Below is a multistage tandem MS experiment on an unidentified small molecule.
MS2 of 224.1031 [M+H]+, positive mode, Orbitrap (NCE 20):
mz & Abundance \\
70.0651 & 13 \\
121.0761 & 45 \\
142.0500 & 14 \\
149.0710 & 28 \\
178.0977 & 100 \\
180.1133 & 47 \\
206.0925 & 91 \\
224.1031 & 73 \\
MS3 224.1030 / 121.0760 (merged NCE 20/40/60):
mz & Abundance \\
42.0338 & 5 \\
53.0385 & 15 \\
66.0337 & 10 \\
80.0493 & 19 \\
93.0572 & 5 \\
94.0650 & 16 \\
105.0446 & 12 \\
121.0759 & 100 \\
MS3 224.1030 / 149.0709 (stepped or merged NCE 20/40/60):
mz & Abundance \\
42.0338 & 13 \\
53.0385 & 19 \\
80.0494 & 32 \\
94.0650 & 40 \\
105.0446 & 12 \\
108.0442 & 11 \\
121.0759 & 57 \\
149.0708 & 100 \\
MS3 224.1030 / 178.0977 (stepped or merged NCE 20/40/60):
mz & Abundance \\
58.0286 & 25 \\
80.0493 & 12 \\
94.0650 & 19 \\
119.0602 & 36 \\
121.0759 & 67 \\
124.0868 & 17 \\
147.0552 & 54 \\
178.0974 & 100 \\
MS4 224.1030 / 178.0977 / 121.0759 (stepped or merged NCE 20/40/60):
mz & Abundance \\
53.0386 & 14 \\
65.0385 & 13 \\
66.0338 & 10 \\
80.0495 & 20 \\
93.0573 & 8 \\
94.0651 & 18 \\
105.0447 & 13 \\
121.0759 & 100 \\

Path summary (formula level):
C10H14N3O3+, minus C3H5NO3 gives C7H9N2+
C10H14N3O3+, minus C2H5NO2 gives C8H9N2O+
C10H14N3O3+, minus CH2O2 gives C9H12N3O+, minus C2H3NO gives C7H9N2+
formula: C10H13N3O3
smiles: CN1C(=O)CC(C(=O)O)C1c1cnn(C)c1
